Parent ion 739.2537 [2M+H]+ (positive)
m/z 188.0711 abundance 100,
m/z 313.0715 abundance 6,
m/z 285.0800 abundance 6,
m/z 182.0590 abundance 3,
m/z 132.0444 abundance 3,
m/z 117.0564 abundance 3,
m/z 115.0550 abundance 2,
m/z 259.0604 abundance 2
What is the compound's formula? C20H20ClN3O2
functional_groups: amide; aniline nitrogen; benzene ring; aryl chloride
Name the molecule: 3-(7-chloro-4-methyl-1,2,3,4-tetrahydroquinoxaline-1-carbonyl)-N-cyclopropylbenzamide
Translate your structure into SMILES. C(=O)(c1cccc(C(=O)NC2CC2)c1)N1CCN(C)c2ccc(Cl)cc21
Instrument: Bruker timsTOF Pro 2
CE: 60 eV
CCS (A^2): 255.3
